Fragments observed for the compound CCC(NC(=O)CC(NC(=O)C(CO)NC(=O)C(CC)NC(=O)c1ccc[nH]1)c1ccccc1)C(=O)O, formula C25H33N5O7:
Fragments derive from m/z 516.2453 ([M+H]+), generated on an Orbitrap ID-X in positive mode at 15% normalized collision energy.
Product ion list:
338.1716 100 C16H24N3O5+
251.1394 24 C13H19N2O3+
235.1082 15 C12H15N2O3+
179.0819 8 C9H11N2O2+
413.1827 7 C21H25N4O5+
498.2350 6 C25H32N5O6+
395.1723 5 C21H23N4O4+
320.1612 4 C16H22N3O4+
